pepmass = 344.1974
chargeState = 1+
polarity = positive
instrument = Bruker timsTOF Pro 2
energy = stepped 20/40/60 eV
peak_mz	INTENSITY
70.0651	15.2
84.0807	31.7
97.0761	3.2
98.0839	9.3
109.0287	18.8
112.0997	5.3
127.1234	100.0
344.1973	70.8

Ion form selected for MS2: [M+H]+
Empirical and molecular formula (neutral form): C19H25N3O3
Molecular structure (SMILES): Cc1occc1C(=O)Nc1ccccc1OCCN1CCN(C)CC1
Name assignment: 2-methyl-N-{2-[2-(4-methylpiperazin-1-yl)ethoxy]phenyl}furan-3-carboxamide
